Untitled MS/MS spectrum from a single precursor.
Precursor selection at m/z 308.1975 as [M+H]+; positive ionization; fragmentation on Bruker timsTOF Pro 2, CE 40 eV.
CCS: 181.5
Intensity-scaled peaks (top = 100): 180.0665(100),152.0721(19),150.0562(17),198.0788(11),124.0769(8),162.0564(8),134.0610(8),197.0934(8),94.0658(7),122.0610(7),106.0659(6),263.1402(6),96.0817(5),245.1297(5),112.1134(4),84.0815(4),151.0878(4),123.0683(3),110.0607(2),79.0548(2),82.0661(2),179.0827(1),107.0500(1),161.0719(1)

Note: [M+H]+ assumed; M = 308.1975 - 1.0073 = 307.1902 Da.
Accurate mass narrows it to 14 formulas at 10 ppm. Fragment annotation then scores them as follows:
C9H25N9OS -0.2 ppm, 83%
C16H25N3O3 +2.1 ppm, 94%
C11H26ClN7O +4.8 ppm, 73%
C10H26N7O2P +5.4 ppm, 64%
C9H22FN9O2 +7.1 ppm, 63%
We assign C16H25N3O3, which fits the MS/MS peaks best (+2.1 ppm; RDBE = 6).
Fragments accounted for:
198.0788 C12H10N2O+, loss of C4H16NO2
180.0665 C9H10NO3+, loss of C7H16N2
152.0721 C8H10NO2+, loss of C8H16N2O
150.0562 C8H8NO2+, loss of C8H18N2O
124.0769 C7H10NO+, loss of C9H16N2O2
Confirmed: CN(C)C1(CNC(=O)c2coc(C3CCOCC3)n2)CCC1 (C16H25N3O3).
